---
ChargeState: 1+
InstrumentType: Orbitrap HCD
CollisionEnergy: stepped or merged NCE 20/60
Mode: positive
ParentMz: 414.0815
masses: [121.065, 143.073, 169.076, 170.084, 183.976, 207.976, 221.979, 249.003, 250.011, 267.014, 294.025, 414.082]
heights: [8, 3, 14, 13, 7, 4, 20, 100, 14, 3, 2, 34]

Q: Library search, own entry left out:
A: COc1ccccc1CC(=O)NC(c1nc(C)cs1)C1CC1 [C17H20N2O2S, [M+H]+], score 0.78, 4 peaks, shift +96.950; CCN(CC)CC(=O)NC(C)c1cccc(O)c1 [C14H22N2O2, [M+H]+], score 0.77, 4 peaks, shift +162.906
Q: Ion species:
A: [M+H]+
Q: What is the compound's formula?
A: C20H20BrN3O2
Q: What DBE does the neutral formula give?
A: 12
Q: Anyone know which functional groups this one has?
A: amide; phenol; benzene ring; aryl bromide
Q: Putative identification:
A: (Rac)-NMDAR antagonist 1
Q: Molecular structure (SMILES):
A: O=C(NCCc1ccc(O)cc1)C1CCC2=Nc3ccc(Br)cc3CN21
